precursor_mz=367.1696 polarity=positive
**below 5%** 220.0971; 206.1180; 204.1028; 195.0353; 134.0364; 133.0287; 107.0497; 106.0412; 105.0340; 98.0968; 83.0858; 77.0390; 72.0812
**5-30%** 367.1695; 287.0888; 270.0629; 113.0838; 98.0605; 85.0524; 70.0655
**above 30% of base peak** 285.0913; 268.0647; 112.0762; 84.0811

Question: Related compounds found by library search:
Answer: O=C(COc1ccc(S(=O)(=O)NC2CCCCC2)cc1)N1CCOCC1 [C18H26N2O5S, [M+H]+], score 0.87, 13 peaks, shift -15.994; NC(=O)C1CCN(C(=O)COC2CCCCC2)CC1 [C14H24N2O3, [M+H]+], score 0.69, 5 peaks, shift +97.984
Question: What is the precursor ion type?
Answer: [M+H]+
Question: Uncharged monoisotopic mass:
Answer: 366.1613
Question: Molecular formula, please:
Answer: C18H26N2O4S
Question: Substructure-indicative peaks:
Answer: 70.0655 = pyrrolinium (proline/pyrrolidine immonium)
Question: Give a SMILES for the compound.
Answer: O=C(COc1ccc(S(=O)(=O)NC2CCCCC2)cc1)N1CCCC1
Question: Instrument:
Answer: Bruker timsTOF Pro 2
Question: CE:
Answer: 20/40/60 eV combined
Question: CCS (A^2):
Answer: 203.3
